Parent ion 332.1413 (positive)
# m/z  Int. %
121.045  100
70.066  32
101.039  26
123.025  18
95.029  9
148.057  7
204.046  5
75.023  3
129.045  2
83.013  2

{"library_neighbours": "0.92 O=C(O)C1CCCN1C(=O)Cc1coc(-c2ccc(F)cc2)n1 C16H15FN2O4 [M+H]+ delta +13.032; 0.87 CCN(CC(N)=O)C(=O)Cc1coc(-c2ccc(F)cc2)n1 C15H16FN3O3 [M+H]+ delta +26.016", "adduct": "[M+H]+", "formula": "C17H18FN3O3", "fragments": "204.046 C11H7FNO2+, 148.057 C9H7FN+, 95.029 C6H4F+, 70.066 C4H8N+", "smiles": "CNC(=O)C1CCCN1C(=O)Cc1coc(-c2ccc(F)cc2)n1", "instrument": "Bruker timsTOF Pro 2", "collision_energy": "60 eV", "ccs": "172.6"}
